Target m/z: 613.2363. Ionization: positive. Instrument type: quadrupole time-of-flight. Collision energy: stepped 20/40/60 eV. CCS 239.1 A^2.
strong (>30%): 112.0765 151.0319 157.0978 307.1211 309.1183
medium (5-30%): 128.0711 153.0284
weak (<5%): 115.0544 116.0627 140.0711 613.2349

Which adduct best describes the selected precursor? [2M+H]+. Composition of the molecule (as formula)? C16H19ClN2O2. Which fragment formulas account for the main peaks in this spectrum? 307.1211 C16H20ClN2O2+; 157.0978 C7H13N2O2+; 151.0319 C9H8Cl+; 140.0711 C7H10NO2+; 128.0711 C6H10NO2+; 112.0765 C6H10NO+. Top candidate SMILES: CC1(C(=O)NC2CCc3c(Cl)cccc32)CCC(=O)NC1. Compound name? N-(4-chloro-2,3-dihydro-1H-inden-1-yl)-3-methyl-6-oxopiperidine-3-carboxamide.
